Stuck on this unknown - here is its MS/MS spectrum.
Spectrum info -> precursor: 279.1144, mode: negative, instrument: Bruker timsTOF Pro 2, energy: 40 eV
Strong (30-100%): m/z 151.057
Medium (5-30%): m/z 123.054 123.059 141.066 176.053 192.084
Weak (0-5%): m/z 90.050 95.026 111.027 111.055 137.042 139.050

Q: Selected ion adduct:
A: [M-H]-
Q: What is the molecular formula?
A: C14H17FN2O3
Q: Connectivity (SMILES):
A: Cc1c(C(C)NC(=O)NCCO)oc2ccc(F)cc12
